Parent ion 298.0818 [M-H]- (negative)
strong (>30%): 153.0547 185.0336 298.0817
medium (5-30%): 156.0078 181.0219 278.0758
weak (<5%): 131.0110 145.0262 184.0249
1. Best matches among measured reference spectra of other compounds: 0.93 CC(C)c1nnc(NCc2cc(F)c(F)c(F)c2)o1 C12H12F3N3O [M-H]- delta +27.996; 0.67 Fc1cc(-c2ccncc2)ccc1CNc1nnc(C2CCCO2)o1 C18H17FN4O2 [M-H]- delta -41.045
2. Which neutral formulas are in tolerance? C15H16ClF2NO (+0.8 ppm), C9H14N7O3P (-1.7 ppm), C13H12F3N3O2 (+3.1 ppm), C12H23Cl2NOS (+4.5 ppm), C7H14F5N3O4 (-4.6 ppm); 39 CHNOPSFCl formulas within 10 ppm
3. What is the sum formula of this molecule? C13H12F3N3O2
4. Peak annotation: 278.0758 C13H10F2N3O2-, 131.0110 C6H2F3-
5. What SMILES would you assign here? c1(F)c(F)cc(CNc2nnc(C3CCCO3)o2)cc1F
6. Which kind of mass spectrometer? Bruker timsTOF Pro 2
7. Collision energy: 20 eV
8. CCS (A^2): 168.0
